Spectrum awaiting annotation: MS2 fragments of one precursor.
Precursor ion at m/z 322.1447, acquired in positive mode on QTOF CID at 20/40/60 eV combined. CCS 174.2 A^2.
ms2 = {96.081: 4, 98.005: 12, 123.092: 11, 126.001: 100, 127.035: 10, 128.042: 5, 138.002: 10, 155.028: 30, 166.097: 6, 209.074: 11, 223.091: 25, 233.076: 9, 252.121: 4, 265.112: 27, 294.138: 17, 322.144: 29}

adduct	[M+H]+
formula	C13H19N7OS
smiles	NCCc1nc(C(=O)N2CCCC(Cc3nnn[nH]3)C2)cs1
